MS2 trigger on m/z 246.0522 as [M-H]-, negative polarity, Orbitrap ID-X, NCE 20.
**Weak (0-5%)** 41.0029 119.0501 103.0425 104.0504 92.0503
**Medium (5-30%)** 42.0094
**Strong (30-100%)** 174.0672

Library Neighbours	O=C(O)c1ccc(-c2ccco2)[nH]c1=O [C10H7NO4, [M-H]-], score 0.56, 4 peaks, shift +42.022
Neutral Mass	247.0593
Candidate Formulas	C11H9N3O4 (+0.7 ppm), C9H11F2N3OS (+1.6 ppm), C8H13ClF3NO2 (+3.2 ppm), C7H13F3NO3P (+3.9 ppm); 10 CHNOPSFCl formulas within 5 ppm
Formula	C11H9N3O4
Fragments	174.0672 C9H8N3O-, 119.0501 C8H7O-, 42.0094 N3-, 41.0029 C2HO-
Smiles	[N-]=[N+]=NCc1cccc(C(O)=CC(=O)C(=O)O)c1
Name	HIV-1 Integrase Inhibitor
